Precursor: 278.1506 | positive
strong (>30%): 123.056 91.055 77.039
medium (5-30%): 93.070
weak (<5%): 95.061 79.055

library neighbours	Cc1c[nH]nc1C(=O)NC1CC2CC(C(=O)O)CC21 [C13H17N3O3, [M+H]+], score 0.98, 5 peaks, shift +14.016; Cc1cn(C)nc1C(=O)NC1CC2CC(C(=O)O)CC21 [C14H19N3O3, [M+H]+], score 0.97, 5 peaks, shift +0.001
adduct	[M+H]+
neutral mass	277.1426
formula	C14H19N3O3
fragments	123.056 C6H7N2O+; 95.061 C5H7N2+; 93.070 C7H9+; 91.055 C7H7+; 77.039 C6H5+
groups	carboxylic acid, amide, pyrazole
smiles	Cc1n[nH]c(C(=O)NC2CC3CC(C(=O)O)CC32)c1C
instrument	Bruker timsTOF Pro 2
collision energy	60 eV
ccs	166.0
